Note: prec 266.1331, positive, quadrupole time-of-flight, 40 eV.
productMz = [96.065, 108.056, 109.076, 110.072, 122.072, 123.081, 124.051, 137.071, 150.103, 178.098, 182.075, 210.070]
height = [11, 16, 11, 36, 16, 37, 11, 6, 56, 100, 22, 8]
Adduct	[M+H]+
Neutral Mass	265.1249
Precursor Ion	C13H20N3OS+
Formula	C13H19N3OS
Groups	lactam, thioether, pyrazole
Smiles	c1nn(C)cc1N1CCCC(SCC=CC)C1=O
Name	3-(but-2-en-1-ylsulfanyl)-1-(1-methyl-1H-pyrazol-4-yl)piperidin-2-one
